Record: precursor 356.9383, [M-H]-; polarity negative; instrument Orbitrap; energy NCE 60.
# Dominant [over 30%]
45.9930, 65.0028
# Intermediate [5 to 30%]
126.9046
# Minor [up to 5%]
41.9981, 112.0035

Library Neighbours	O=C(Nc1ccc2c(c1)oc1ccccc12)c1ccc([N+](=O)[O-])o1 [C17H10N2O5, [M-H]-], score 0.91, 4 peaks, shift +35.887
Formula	C11H7IN2O4
Precursor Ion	C11H6IN2O4-
Diagnostic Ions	126.9046 = iodide; 41.9981 = cyanate
Rdbe	9
Smiles	O=C(Nc1ccc(I)cc1)c1ccc([N+](=O)[O-])o1
